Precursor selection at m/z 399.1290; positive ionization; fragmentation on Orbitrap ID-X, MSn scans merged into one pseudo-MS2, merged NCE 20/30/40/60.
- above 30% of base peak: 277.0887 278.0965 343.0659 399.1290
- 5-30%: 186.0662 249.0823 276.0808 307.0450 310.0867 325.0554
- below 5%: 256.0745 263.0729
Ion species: [M+H]+
Monoisotopic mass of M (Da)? 398.1213
Candidate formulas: C20H19FN4O2S (+1.1 ppm), C16H24F2O7S (+1.6 ppm), C25H16F2N2O (-3.4 ppm), C14H22Cl2F2N6O (+4.3 ppm); 90 CHNOPSFCl formulas within 5 ppm
Formula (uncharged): C20H19FN4O2S
What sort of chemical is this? Quinolines and derivatives / Aminoquinolines and derivatives
Substructures: sulfone; benzene ring; pyridine; pyrazole; aryl fluoride
SMILES: CC(C)(C)S(=O)(=O)c1ccc2nccc(Nc3n[nH]c4ccc(F)cc34)c2c1
